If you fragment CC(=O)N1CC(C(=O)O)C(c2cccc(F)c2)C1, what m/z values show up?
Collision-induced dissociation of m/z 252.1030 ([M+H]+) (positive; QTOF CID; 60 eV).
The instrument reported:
s (above 30% of base peak): 146.053 [C10H7F+], 145.045 [C10H6F+], 135.059 [C9H8F+], 133.046 [C9H6F+], 127.055 [C10H7+], 115.055, 109.046 [C7H6F+]. m (5-30%): 163.056 [C10H8FO+], 148.057 [C9H7FN+], 147.060 [C10H8F+], 125.039, 121.045 [C8H6F+], 103.055 [C8H7+], 101.039, 83.030, 77.039.
